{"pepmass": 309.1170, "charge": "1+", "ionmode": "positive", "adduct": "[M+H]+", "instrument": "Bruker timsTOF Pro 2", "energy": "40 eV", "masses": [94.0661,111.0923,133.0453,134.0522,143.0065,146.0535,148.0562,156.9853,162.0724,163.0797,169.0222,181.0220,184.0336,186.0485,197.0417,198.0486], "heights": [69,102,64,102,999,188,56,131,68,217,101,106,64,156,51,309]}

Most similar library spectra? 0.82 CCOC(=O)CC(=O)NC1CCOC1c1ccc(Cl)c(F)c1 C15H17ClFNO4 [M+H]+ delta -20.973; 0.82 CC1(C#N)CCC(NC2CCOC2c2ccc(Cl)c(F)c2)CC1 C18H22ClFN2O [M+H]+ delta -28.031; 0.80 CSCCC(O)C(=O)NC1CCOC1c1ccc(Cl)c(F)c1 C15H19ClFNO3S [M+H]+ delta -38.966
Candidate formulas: C16H18ClFN2O (+1.8 ppm), C16H21ClN2S (-5.4 ppm), C13H24O4S2 (-6.1 ppm), C9H15ClF2N8 (+6.8 ppm), C17H21FS2 (+9.3 ppm); 44 CHNOPSFCl formulas within 10 ppm
Which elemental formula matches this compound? C16H18ClFN2O
Which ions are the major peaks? 198.0486 C10H10ClFN+; 186.0485 C9H10ClFN+; 181.0220 C10H7ClF+; 163.0797 C10H10FN+; 156.9853 C7H3ClFO+; 146.0535 C10H7F+; 143.0065 C7H5ClF+; 111.0923 C6H11N2+
Output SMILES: N#CCC1(CNC2CCOC2c2ccc(Cl)c(F)c2)CC1
